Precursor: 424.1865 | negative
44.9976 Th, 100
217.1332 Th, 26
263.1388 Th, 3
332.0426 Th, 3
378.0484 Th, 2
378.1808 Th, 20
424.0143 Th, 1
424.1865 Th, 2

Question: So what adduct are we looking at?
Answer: [M+HCOO]-
Question: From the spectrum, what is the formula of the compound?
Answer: C22H25N3O3
Question: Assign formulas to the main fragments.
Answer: 378.1808 C22H24N3O3-, 217.1332 C13H17N2O-
Question: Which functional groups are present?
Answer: amide; urea; benzene ring; piperidine
Question: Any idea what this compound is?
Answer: N4-benzyl-N1-(2,3-dihydro-1-benzofuran-3-yl)piperidine-1,4-dicarboxamide
Question: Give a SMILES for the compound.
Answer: O=C(NCc1ccccc1)C1CCN(C(=O)NC2COc3ccccc32)CC1
Question: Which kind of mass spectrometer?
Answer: Orbitrap ID-X
Question: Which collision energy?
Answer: NCE 15%
